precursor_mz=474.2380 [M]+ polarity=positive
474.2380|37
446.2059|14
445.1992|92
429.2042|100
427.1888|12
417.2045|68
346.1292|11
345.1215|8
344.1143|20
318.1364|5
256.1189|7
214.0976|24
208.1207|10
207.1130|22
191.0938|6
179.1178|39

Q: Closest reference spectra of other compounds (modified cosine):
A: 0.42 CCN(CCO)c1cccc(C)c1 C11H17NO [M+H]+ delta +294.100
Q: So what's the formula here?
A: C26H30N6O3
Q: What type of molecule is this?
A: Phenylpiperidines
Q: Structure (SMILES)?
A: CCOc1cc(N2CCC(O)CC2)ccc1Nc1ncc2c(n1)N(C)c1ccccc1C(=O)N2C
Q: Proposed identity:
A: XMD8-92
Q: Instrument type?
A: Orbitrap ID-X
Q: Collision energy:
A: NCE 45%
